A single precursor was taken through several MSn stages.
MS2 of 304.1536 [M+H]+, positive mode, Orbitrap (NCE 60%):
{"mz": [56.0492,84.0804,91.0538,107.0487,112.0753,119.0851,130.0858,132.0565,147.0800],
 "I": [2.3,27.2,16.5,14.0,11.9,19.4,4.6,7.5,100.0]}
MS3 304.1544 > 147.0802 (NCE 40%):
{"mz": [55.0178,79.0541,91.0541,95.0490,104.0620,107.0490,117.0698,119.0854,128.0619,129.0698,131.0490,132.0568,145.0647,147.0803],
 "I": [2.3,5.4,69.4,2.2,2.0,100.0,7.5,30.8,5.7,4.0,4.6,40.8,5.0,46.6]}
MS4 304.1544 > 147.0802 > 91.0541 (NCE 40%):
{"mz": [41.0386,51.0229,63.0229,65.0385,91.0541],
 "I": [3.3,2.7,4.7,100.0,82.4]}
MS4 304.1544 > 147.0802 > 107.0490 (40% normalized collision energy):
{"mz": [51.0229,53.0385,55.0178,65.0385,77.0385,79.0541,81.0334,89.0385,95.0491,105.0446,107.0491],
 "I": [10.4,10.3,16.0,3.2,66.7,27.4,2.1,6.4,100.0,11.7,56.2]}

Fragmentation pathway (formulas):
C17H22NO4+ -(C7H11NO3)-> C10H11O+ -(C3H4O)-> C7H7+
C17H22NO4+ -(C7H11NO3)-> C10H11O+ -(C3H4)-> C7H7O+
Formula: C17H21NO4
Smiles: O=C(O)C1CCCN(C(=O)C2CCCc3c(O)cccc32)C1
